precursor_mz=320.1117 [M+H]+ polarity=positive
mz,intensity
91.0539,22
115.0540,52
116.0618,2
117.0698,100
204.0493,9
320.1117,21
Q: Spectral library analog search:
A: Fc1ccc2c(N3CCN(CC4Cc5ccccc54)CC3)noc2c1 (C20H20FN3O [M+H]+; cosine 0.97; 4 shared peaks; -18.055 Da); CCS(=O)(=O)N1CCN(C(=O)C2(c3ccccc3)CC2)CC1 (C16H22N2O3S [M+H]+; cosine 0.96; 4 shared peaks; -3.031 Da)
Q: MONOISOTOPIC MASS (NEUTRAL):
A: 319.1045
Q: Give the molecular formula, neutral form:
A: C15H12F3N5
Q: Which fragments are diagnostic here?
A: 91.0539 = benzyl/tropylium
Q: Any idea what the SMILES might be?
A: FC(F)(F)c1cc(NCC2Cc3ccccc32)n2ncnc2n1
Q: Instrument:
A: Orbitrap ID-X
Q: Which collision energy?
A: merged NCE 20/30/60
